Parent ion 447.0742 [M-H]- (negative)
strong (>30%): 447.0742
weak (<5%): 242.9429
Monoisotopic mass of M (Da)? 448.0817. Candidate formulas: C20H15F3N4O3S (-0.5 ppm), C27H19Cl2FO (+4.0 ppm), C17H17Cl2F3N6O (+4.9 ppm); 188 CHNOPSFCl formulas within 5 ppm. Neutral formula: C20H15F3N4O3S. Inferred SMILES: COc1ccc2nc(-c3ccc(NS(=O)(=O)c4cccc(C(F)(F)F)c4)cc3)cn2n1. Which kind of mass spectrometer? Orbitrap ID-X. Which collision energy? NCE 20%.
